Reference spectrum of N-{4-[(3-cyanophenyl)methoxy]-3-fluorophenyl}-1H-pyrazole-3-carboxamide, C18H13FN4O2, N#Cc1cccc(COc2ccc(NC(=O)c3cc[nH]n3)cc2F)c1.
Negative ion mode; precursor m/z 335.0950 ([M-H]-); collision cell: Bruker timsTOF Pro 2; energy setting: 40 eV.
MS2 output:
125.0283 | 100 / 219.0466 | 35 / 149.0285 | 34 / 241.0785 | 8 / 199.0387 | 5 /
159.0199 | 4 / 148.0450 | 4 / 152.0168 | 3
Collision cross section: 185.8
